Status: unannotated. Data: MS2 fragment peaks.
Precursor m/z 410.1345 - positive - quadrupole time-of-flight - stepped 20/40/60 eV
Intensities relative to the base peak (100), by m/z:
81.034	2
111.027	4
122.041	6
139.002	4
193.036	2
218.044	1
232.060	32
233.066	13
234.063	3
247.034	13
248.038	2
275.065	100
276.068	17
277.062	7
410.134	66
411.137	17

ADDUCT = [M+H]+
NEUTRAL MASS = 409.1260
FORMULA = C22H20FN3O2S
RDBE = 14
SMILES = c1(-c2ccc(F)cc2)nc2c(s1)C(NC(=O)N(CC#C)Cc1ccco1)CCC2
NAME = 3-[2-(4-fluorophenyl)-4,5,6,7-tetrahydro-1,3-benzothiazol-7-yl]-1-[(furan-2-yl)methyl]-1-(prop-2-yn-1-yl)urea
